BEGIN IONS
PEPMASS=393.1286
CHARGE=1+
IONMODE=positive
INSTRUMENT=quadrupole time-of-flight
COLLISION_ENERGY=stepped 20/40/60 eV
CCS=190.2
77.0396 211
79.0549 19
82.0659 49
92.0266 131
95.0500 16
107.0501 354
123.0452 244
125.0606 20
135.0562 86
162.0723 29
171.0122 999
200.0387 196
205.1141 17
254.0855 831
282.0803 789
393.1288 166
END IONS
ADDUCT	[M+H]+
FORMULA	C19H21FN2O4S
SMILES	c1cc(NC(=O)C2CCN(S(=O)(=O)c3ccc(OC)cc3)CC2)ccc1F
NAME	N-(4-fluorophenyl)-1-(4-methoxybenzenesulfonyl)piperidine-4-carboxamide
